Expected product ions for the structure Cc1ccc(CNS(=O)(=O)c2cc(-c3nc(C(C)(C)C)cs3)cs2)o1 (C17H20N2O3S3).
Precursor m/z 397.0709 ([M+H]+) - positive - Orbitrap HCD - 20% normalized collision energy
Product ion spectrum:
strong (>30%): 397.071 [C17H21N2O3S3+] 303.029 [C11H15N2O2S3+]
weak (<5%): 315.029 [C12H15N2O2S3+] 286.003 [C11H12NO2S3+] 95.049 [C6H7O+]
